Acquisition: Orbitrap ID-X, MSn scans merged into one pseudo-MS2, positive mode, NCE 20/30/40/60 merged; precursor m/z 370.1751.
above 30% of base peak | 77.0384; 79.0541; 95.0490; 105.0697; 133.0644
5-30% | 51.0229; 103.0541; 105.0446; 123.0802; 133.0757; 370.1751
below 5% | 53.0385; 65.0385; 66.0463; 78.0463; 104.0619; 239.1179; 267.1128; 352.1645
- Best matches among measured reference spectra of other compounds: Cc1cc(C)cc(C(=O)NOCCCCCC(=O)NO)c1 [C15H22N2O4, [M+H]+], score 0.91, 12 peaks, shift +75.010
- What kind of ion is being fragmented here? [M+H]+
- Neutral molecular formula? C20H23N3O4
- Predicted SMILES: Cc1ccc(C(=O)Nc2cc(C(=O)N3CCOCC3)cn(C)c2=O)cc1C
